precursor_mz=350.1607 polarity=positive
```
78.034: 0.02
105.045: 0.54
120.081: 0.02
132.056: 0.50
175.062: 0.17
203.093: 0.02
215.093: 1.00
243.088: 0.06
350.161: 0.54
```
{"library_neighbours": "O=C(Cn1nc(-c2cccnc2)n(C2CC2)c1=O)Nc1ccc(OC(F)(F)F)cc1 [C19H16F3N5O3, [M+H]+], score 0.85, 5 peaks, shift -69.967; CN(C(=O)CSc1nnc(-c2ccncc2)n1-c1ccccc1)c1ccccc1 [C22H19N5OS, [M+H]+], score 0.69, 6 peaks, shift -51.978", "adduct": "[M+H]+", "formula": "C19H19N5O2", "groups": "amide, benzene ring, pyridine", "smiles": "Cc1ccccc1NC(=O)Cn1nc(-c2cccnc2)n(C2CC2)c1=O", "instrument": "Orbitrap ID-X", "collision_energy": "NCE 20/30/45/60 merged"}
